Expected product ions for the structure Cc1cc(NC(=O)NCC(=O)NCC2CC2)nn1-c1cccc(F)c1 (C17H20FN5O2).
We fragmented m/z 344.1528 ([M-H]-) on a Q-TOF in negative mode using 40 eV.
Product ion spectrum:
ProductMz rel. int.       ion
 127.0860         9 C6H11N2O-
 153.0669       100 C7H9N2O2-
 190.0789         7 C10H9FN3-
Ion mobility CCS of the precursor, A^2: 186.8
